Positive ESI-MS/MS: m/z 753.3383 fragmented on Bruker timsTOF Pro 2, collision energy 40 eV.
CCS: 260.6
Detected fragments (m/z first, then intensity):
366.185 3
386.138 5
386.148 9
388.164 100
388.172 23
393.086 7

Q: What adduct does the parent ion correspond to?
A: [2M+Na]+
Q: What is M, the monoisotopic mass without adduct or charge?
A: 365.1739
Q: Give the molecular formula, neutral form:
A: C21H23N3O3
Q: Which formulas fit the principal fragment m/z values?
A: 388.164 C21H23N3NaO3+
